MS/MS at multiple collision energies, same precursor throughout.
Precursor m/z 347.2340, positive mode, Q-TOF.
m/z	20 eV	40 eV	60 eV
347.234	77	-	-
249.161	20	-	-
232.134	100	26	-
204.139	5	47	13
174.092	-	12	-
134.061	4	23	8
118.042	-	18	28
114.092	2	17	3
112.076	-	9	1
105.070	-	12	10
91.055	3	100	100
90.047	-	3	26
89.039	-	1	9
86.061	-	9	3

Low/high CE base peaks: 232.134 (C14H18NO2+) / 91.055 (C7H7+).
{"adduct": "[M+H]+", "fragments": "249.161 C14H21N2O2+, 232.134 C14H18NO2+, 204.139 C13H18NO+, 174.092 C11H12NO+, 134.061 C8H8NO+, 118.042 C8H6O+, 114.092 C6H12NO+, 91.055 C7H7+", "formula": "C20H30N2O3", "smiles": "C1(NCc2ccc(C(=O)N3CC(C)OC(C)C3)cc2)CCOCC1C"}
